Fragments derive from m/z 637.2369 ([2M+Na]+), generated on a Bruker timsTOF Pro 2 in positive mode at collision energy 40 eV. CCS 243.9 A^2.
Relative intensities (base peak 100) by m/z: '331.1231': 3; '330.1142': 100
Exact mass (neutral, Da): 307.1242. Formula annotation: C16H21NO3S.
